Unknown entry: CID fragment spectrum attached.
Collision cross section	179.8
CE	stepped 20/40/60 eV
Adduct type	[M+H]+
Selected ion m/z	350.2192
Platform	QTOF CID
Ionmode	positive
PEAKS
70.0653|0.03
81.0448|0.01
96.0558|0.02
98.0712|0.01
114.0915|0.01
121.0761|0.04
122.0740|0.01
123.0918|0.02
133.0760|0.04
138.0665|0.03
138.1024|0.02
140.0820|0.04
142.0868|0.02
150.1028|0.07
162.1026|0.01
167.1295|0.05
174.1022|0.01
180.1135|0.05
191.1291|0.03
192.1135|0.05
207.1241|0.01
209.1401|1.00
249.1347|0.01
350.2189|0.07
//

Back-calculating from [M+H]+, 350.2192 - 1.0073 yields a neutral mass of 349.2119 Da.
19 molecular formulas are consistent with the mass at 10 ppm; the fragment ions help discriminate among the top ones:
C17H27N5O3 +1.5 ppm, 100%
C15H24FN9 -5.6 ppm, 97%
C12H25F2N9O -8.8 ppm, 91%
Only C17H27N5O3 explains m/z 142.0868, assigning it to C7H12NO2+; C15H24FN9 does not.
Best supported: C17H27N5O3, mass error +1.5 ppm, RDBE 7.
Major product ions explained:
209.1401 C10H17N4O+, loss of C7H11NO2
192.1135 C10H14N3O+, loss of C7H14N2O2
180.1135 C9H14N3O+, loss of C8H14N2O2
167.1295 C8H15N4+, loss of C9H13NO3
150.1028 C8H12N3+, loss of C9H16N2O3
140.0820 C6H10N3O+, loss of C11H18N2O2
133.0760 C8H9N2+, loss of C9H19N3O3
Taken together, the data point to C1CCC(c2n[nH]cc2NC(C)=O)CN1C(=O)CNC(=O)C(C)(C)C (C17H27N5O3).
